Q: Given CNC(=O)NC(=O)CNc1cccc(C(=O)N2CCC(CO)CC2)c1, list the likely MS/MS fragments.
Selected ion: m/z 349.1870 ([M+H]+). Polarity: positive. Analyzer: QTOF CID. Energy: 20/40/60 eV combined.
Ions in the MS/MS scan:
[
104.050 23
119.061 6
120.045 6
132.045 40
147.056 9
175.051 12
177.066 6
183.150 18
203.046 59
247.145 12
318.145 100
349.187 5
]
CCS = 182.2
